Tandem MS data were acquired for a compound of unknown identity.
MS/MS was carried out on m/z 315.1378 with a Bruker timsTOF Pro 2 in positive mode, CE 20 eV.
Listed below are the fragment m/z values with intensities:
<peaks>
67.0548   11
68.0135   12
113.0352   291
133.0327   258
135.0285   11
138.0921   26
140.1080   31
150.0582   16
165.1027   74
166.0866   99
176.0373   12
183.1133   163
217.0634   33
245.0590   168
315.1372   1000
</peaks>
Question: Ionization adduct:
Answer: [M+H]+
Question: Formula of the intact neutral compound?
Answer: C14H22N2O4S
Question: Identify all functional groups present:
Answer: amide
Question: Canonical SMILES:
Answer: CCC(CC)c1cc(C(=O)NC2CCS(=O)(=O)CC2)on1
